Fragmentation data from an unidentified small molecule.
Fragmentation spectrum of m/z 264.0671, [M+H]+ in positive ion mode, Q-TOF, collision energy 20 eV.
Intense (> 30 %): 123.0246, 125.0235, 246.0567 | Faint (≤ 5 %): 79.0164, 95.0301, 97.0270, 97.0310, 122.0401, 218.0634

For [M+H]+ the neutral molecule weighs 264.0671 - 1.0073 = 263.0598.
Exam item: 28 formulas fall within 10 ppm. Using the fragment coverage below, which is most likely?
C5H12ClF2N5O3 +0.6 ppm, 99%
C13H10FNO4 +1.7 ppm, 100%
C10H11F2NO5 -2.7 ppm, 100%
C13H13NO3S -6.8 ppm, 99%
Candidates C13H10FNO4 and C10H11F2NO5 explain the spectrum equally; C13H10FNO4 is correct (+1.7 ppm, RDBE 9).
Key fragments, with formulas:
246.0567 C13H9FNO3+, loss of water (H2O)
125.0235 C6H5O3+, loss of C7H6FNO
123.0246 C7H4FO+, loss of C6H7NO3
122.0401 C7H5FN+, loss of C6H6O4
Annotation: c1cc(C(=O)NCc2ccc(C(=O)O)o2)ccc1F, C13H10FNO4
